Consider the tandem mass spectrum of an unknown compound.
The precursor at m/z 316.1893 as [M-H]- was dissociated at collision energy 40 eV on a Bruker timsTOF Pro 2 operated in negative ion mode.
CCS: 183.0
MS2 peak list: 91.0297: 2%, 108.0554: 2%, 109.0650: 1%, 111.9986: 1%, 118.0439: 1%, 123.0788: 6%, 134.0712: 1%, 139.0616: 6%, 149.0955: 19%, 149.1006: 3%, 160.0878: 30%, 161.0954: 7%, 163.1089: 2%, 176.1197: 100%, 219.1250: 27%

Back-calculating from [M-H]-, 316.1893 + 1.0073 yields a neutral mass of 317.1966 Da.
There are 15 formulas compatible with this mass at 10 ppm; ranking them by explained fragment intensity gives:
C15H23N7O +0.5 ppm, 97%
C17H26F3NO -0.2 ppm, 93%
C19H27NO3 -7.9 ppm, 89%
C15H28FN3OS +9.0 ppm, 85%
C12H24FN7O2 -3.1 ppm, 71%
Under C15H23N7O, m/z 108.0554 reads as C5H6N3-; under C17H26F3NO it has no valid formula.
C15H23N7O was retained as the molecular formula: +0.5 ppm, RDBE 8, best fragment agreement.
With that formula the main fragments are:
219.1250 C11H15N4O-, loss of C4H7N3
176.1197 C10H14N3-, loss of C5H8N4O
160.0878 C9H10N3-, loss of C6H12N4O
139.0616 C5H7N4O-, loss of C10H15N3
Substructure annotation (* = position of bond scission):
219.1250 *C(=O)N1CCCCC1c1n[nH]c(C(C)C)n1
176.1197 *CCCCC(*)c1n[nH]c(C(C)C)n1
139.0616 *N(*)C(=O)c1cnn(CC)n1
The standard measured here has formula C15H23N7O and structure CCn1ncc(C(=O)N2CCCCC2c2n[nH]c(C(C)C)n2)n1.
